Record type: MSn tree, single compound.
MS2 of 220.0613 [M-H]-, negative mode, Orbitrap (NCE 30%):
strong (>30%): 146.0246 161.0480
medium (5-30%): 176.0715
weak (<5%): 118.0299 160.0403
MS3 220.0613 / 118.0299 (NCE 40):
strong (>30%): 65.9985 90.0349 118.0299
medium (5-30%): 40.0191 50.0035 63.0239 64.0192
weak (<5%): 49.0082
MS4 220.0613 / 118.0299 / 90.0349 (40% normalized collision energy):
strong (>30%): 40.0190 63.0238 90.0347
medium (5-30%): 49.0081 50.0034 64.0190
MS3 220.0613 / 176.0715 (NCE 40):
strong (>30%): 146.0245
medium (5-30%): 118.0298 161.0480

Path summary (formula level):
C11H10NO4-, minus CO2 gives C10H10NO2-
1. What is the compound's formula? C11H11NO4
2. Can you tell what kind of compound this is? Organoheterocyclic compounds > Indoles and derivatives
3. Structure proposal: COc1cc2cc(C(=O)O)[nH]c2cc1OC
